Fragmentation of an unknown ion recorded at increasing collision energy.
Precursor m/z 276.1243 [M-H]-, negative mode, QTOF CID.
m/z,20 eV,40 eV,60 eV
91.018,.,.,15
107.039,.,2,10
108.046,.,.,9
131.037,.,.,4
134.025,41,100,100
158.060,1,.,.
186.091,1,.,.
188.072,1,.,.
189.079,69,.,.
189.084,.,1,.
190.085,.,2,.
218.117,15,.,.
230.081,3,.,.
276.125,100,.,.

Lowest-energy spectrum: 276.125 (C15H18NO4-) on top. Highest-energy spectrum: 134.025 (C7H4NO2-) on top.
{"fragments": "218.117 C13H16NO2-; 189.079 C11H11NO2-; 134.025 C7H4NO2-; 107.039 C6H5NO-; 91.018 C6H3O-", "formula": "C15H19NO4", "smiles": "CCOC(=O)COc1cccc(NC(=O)C2CCC2)c1"}
